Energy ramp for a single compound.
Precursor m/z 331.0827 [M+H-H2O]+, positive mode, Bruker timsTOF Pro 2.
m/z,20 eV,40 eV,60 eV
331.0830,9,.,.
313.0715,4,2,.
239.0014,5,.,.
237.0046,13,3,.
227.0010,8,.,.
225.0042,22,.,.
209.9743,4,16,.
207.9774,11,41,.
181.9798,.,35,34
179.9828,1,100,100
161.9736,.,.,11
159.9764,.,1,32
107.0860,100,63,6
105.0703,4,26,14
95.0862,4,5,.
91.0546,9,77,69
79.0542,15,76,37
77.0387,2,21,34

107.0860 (C8H11+) is most intense at low collision energy but is overtaken by 179.9828 (C6H2ClF3N+) at high collision energy.
- Fragment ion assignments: 237.0046 C8H5ClF3N2O+, 225.0042 C7H5ClF3N2O+, 207.9774 C7H2ClF3NO+, 179.9828 C6H2ClF3N+, 159.9764 C6HClF2N+, 107.0860 C8H11+, 105.0703 C8H9+, 91.0546 C7H7+
- State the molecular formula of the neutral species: C15H16ClF3N2O2
- Enter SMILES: O=C(NCC1(C2(O)CCC2)CC1)c1ncc(C(F)(F)F)cc1Cl
- Which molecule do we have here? 3-chloro-N-{[1-(1-hydroxycyclobutyl)cyclopropyl]methyl}-5-(trifluoromethyl)pyridine-2-carboxamide
